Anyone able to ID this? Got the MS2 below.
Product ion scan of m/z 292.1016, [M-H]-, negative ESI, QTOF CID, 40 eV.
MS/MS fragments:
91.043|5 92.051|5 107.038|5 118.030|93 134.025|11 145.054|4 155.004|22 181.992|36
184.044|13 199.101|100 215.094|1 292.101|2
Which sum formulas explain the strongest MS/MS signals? 199.101 C13H13NO-; 184.044 C8H10NO2S-; 181.992 C7H4NO3S-; 155.004 C6H5NO2S-; 118.030 C7H4NO-. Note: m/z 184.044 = C8H10NO2S-. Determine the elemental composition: C15H19NO3S. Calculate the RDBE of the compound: 7. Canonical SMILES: CCS(=O)(=O)c1ccc(NC(=O)C2CC=CCC2)cc1.
